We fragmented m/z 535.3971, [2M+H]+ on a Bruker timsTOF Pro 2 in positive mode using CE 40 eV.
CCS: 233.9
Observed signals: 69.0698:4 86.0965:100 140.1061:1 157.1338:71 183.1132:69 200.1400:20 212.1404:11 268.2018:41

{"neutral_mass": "267.1947", "formula": "C14H25N3O2", "precursor_ion": "C28H51N6O4+", "fragments": "183.1132 C9H15N2O2+, 157.1338 C8H17N2O+, 86.0965 C5H12N+", "smiles": "CCCN1CC(CNC(=O)NC2CC2(C)C)CC1=O"}
